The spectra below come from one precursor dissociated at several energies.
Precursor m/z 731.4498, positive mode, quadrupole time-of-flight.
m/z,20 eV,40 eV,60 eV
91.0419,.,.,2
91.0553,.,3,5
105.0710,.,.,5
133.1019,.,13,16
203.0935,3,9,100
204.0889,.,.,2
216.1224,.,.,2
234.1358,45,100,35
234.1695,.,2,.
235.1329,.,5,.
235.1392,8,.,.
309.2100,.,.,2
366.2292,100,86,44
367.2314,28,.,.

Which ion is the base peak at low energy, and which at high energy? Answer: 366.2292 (C21H28N5O+) and 203.0935 (C10H11N4O+), respectively.
{"adduct": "[2M+H]+", "fragments": "366.2292 C21H28N5O+; 234.1358 C11H16N5O+; 203.0935 C10H11N4O+; 133.1019 C10H13+", "formula": "C21H27N5O", "smiles": "C(C)(C)C(c1ccccc1)N(C)C(=O)c1cc(-c2c(C)nn(C)c2C)n[nH]1", "name": "N,1',3',5'-tetramethyl-N-(2-methyl-1-phenylpropyl)-1H,1'H-[3,4'-bipyrazole]-5-carboxamide"}
